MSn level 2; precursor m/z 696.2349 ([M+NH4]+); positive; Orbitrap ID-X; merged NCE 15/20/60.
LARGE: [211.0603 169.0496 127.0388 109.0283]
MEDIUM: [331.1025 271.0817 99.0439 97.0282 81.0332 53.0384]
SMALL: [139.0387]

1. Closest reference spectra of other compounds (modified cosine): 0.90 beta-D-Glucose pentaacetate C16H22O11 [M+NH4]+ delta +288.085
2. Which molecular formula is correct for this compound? C28H38O19
3. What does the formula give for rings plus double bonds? 10
4. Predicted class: Organooxygen compounds / Carbohydrates and carbohydrate conjugates
5. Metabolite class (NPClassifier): Carbohydrates > Saccharides > Disaccharides
6. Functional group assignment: ester
7. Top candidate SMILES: CC(=O)OCC1OC(OC2(COC(C)=O)OC(COC(C)=O)C(OC(C)=O)C2OC(C)=O)C(OC(C)=O)C(OC(C)=O)C1OC(C)=O
8. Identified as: Sucrose octaacetate
9. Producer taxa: Planchonella vitiensis
